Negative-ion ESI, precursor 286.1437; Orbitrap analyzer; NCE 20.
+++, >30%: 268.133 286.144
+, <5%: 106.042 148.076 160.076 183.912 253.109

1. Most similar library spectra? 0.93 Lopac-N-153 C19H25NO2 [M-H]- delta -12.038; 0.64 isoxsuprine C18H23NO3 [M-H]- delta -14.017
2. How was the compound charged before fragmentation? [M-H]-
3. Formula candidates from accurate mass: C17H21NO3 (-4.1 ppm), C15H20F3NO (+4.4 ppm), C8H23FN5O3P (-4.5 ppm); 9 CHNOPSFCl formulas within 5 ppm
4. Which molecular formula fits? C17H21NO3
5. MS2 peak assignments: 268.133 C17H18NO2-, 148.076 C9H10NO-
6. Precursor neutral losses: H2O (water) to 268.133
7. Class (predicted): Phenethylamines
8. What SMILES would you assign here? CC(NCCc1ccc(O)cc1)C(O)c1ccc(O)cc1
9. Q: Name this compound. ritodrine
